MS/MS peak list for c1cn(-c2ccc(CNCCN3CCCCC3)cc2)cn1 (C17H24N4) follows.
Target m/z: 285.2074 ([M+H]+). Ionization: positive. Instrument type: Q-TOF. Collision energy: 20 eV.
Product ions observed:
strong (>30%): 112.113 [C7H14N+] 285.209 [C17H25N4+] 157.077 [C10H9N2+]
medium (5-30%): 200.119 [C12H14N3+]
weak (<5%): 86.096 [C5H12N+]
Ion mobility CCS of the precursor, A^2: 169.9
